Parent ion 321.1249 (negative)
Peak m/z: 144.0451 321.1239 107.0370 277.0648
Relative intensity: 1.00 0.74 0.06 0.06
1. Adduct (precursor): [M-H]-
2. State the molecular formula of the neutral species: C19H18N2O3
3. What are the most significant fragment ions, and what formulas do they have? 144.0451 C9H6NO-, 107.0370 C6H5NO-
4. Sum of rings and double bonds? 12
5. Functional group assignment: amide; benzene ring; pyridine
6. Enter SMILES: c1(OCCC)cccc(NC(=O)c2c[nH]c(=O)c3ccccc23)c1
7. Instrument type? Bruker timsTOF Pro 2
8. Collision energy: 20/40/60 eV combined
9. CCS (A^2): 190.2
